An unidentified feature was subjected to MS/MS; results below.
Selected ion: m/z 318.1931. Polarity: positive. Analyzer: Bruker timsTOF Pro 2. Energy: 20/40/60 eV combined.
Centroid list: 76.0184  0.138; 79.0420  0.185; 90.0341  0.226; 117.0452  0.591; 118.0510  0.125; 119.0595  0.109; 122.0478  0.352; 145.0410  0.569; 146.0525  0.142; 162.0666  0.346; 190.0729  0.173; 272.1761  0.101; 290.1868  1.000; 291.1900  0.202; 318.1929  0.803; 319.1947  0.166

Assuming [M+H]+, subtracting the adduct gives 318.1931 - 1.0073 = 317.1858 Da for the neutral.
A 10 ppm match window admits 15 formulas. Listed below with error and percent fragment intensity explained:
C13H24FN5O3 -1.6 ppm, 25%
C16H23N5O2 +2.0 ppm, 70%
C14H28N3O3P -3.2 ppm, 25%
C11H24ClN9 +4.7 ppm, 24%
C11H21F2N9 -9.4 ppm, 16%
The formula C16H23N5O2 best accounts for the observed fragments, at +2.0 ppm and RDBE 8.
How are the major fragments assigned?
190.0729 C8H8N5O+, loss of C8H16O
145.0410 C8H5N2O+, loss of C8H19N3O
119.0595 C7H7N2+, loss of C9H17N3O2
117.0452 C7H5N2+, loss of C9H19N3O2
90.0341 C6H4N+, loss of C10H20N4O2
79.0420 C5H5N+, loss of C11H19N4O2
76.0184 C5H2N+, loss of C11H22N4O2
These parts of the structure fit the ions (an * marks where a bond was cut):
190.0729 *NC(=O)c1cncc(-n2ccnn2)c1
79.0420 *c1cncc(*)c1
76.0184 *c1cncc(*)c1
Verdict: CC(C)(C)CCC(CO)NC(=O)c1cncc(-n2ccnn2)c1 (formula C16H23N5O2).
